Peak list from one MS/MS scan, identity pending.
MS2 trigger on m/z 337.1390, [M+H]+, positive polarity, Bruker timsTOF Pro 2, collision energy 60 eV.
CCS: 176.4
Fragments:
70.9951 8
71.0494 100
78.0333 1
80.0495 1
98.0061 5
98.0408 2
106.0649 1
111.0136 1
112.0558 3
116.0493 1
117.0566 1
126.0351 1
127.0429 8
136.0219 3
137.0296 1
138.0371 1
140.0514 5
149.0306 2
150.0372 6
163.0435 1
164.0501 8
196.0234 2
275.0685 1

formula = C17H21FN2O2S
smiles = CC(C)Oc1ccc(F)cc1NCc1csc(C2CCCO2)n1
